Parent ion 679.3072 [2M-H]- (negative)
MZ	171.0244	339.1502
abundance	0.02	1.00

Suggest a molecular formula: C15H24N4O3S
Molecular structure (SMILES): CCCN1CCCC1CNC(=O)c1cc(S(N)(=O)=O)cnc1C
Compound: 2-methyl-N-{[(2S)-1-propylpyrrolidin-2-yl]methyl}-5-sulfamoylpyridine-3-carboxamide
Instrument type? Bruker timsTOF Pro 2
Energy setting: 40 eV
Collision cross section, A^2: 251.4
